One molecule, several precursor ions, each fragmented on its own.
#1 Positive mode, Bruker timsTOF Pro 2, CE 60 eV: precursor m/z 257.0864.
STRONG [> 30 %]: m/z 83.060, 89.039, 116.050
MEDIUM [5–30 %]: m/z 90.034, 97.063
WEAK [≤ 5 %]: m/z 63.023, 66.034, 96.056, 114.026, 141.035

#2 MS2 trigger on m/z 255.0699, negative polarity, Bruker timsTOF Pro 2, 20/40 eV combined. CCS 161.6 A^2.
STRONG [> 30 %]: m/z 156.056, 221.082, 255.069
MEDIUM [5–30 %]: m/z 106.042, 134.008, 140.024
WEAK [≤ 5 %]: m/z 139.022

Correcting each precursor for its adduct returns 256.0791 from 257.0864 as [M+H]+, 256.0772 from 255.0699 as [M-H]-.
Question: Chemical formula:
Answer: C13H12N4S
Question: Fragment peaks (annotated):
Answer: from the [M-H]- precursor, 139.022 C5H5N3S-; 106.042 C5H4N3-
Question: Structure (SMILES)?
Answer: Cc1cc(N)nc(SCc2cccc(C#N)c2)n1
